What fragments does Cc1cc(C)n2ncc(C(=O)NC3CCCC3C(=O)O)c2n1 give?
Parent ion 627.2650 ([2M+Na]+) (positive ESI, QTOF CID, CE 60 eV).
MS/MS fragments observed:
SHORT (0-5%):
195.064
MEDIUM (5-30%):
174.066	214.059
TALL (30-100%):
325.127
